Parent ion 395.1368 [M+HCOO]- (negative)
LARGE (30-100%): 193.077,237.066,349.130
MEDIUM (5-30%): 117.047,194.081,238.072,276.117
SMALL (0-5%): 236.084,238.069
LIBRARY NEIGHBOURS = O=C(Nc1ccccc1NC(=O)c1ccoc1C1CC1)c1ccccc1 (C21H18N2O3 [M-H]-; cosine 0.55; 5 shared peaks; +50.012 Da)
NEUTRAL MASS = 350.1379
FORMULA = C19H18N4O3
PRECURSOR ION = C20H19N4O5-
NEUTRAL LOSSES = CH2O2 (formic acid from the adduct) to 349.130
SMILES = NC(=O)C1COCCN1C(=O)c1ccc(-n2cnc3ccccc32)cc1
INSTRUMENT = Bruker timsTOF Pro 2
COLLISION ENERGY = 20/40/60 eV combined
CCS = 190.5
